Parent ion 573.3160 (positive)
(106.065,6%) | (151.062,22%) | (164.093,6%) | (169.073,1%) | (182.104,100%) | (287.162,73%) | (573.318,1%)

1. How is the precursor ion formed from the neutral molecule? [2M+H]+
2. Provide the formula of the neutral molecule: C14H18N6O
3. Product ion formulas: 287.162 C14H19N6O+; 182.104 C7H12N5O+; 164.093 C7H10N5+; 151.062 C6H7N4O+; 106.065 C7H8N+
4. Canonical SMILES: c1ncccc1C(C)N(C)C(=O)c1nc2n(n1)CCCN2
5. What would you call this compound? N-methyl-N-[1-(pyridin-3-yl)ethyl]-4H,5H,6H,7H-[1,2,4]triazolo[1,5-a]pyrimidine-2-carboxamide
6. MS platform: Bruker timsTOF Pro 2
7. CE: 20/40/60 eV combined
8. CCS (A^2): 226.6
